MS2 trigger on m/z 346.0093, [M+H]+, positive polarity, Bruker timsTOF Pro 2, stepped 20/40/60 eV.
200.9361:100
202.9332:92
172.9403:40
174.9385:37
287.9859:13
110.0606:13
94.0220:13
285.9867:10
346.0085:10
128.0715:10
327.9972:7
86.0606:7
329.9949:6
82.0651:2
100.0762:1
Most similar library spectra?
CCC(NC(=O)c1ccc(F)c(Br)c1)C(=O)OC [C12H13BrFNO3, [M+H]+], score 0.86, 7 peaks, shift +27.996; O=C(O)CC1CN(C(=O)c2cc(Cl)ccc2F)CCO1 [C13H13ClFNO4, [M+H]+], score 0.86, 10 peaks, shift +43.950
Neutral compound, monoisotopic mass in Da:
345.0012
Top-ranked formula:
C13H13BrFNO4
Write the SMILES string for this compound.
N1(C(=O)c2ccc(Br)c(F)c2)CCOC(CC(=O)O)C1
